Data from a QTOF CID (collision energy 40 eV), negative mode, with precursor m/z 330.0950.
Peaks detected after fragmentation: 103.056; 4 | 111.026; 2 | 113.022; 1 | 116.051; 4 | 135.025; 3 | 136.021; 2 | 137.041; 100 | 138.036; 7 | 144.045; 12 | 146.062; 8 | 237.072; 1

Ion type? [M-H]-
Deduce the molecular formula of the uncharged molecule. C18H15F2NO3
Report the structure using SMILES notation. O=C(O)CC(NC(=O)C1Cc2ccccc21)c1ccc(F)cc1F
Identify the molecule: 3-({bicyclo[4.2.0]octa-1,3,5-trien-7-yl}formamido)-3-(2,4-difluorophenyl)propanoic acid
